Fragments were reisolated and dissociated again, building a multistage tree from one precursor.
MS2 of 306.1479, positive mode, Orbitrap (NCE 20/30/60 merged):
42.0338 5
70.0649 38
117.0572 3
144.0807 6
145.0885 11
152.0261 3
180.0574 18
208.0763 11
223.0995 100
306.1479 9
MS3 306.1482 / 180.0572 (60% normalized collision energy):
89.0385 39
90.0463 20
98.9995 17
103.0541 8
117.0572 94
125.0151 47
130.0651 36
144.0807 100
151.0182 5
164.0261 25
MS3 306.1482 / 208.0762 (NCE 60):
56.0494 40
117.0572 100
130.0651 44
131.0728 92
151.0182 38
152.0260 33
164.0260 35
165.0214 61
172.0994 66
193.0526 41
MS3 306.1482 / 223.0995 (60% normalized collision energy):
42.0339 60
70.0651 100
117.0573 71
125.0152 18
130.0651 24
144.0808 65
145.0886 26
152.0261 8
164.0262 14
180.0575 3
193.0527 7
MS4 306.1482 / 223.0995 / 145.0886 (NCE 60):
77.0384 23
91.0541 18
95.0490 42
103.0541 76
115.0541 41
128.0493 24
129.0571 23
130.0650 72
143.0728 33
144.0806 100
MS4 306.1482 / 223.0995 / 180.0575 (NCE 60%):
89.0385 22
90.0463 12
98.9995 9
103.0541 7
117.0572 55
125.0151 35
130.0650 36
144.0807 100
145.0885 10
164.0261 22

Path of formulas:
C15H21ClN5+, minus C5H10N4 gives C10H11ClN+
C15H21ClN5+, minus C4H8N3 gives C11H13ClN2+
C15H21ClN5+, minus C3H5N3 gives C12H16ClN2+, minus C2H5ClN gives C10H11N+
C15H21ClN5+, minus C3H5N3 gives C12H16ClN2+, minus C2H5N gives C10H11ClN+
Question: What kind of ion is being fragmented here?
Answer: [M+H]+
Question: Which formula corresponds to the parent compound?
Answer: C15H20ClN5
Question: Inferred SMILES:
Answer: Cc1ccc(Cl)cc1N1CCN(Cc2nncn2C)CC1
